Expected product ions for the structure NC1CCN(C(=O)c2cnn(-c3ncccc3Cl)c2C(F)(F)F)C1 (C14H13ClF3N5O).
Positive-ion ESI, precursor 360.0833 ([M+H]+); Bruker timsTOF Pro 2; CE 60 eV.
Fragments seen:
{"ms2": [[76.019, 0.10], [111.996, 1.00], [130.006, 0.04], [179.002, 0.11], [191.030, 0.02], [206.994, 0.05], [225.999, 0.06], [253.993, 0.10, "C10H3ClF2N3O+"], [274.000, 0.04, "C10H4ClF3N3O+"]]}
Ion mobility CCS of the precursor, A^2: 172.6
